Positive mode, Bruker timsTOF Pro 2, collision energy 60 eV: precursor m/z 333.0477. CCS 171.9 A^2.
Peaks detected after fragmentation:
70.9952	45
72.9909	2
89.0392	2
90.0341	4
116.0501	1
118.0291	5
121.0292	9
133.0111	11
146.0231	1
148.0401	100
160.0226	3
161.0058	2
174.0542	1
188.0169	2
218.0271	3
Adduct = [M+H]+
Neutral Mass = 332.0402
Fragments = 121.0292 C7H5O2+
Formula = C14H12N4O2S2
Groups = thioether; benzene ring; thiazole
Smiles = n1(C)cnnc1SCc1csc(-c2ccc3c(c2)OCO3)n1
Name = 3-({[2-(1,3-dioxaindan-5-yl)-1,3-thiazol-4-yl]methyl}sulfanyl)-4-methyl-4H-1,2,4-triazole
